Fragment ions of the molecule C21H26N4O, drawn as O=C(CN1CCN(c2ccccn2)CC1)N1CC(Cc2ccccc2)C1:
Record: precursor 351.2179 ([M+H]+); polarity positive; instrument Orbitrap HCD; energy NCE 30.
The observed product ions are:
351.219:6[C21H27N4O+] 231.150:3[C14H19N2O+] 176.118:100[C10H14N3+] 147.092:14[C9H11N2+] 121.076:95[C7H9N2+] 95.060:3[C5H7N2+] 82.065:3[C5H8N+]
